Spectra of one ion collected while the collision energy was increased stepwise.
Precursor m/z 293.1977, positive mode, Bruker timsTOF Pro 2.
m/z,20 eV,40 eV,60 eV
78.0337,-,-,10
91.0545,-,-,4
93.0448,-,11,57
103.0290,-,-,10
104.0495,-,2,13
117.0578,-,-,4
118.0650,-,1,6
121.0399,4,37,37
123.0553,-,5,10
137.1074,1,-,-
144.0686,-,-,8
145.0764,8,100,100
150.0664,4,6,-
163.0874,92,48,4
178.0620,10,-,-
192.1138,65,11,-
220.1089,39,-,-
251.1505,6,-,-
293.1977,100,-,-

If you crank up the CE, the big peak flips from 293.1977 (C15H25N4O2+) to 145.0764 (C9H9N2+).
1. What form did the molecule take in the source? [M+H]+
2. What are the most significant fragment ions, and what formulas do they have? 220.1089 C11H14N3O2+; 192.1138 C10H14N3O+; 163.0874 C9H11N2O+; 145.0764 C9H9N2+; 123.0553 C6H7N2O+; 121.0399 C6H5N2O+; 104.0495 C7H6N+; 93.0448 C5H5N2+
3. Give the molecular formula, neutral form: C15H24N4O2
4. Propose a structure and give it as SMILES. CC(C)CNC(=O)CNC(=O)c1cccnc1NC(C)C
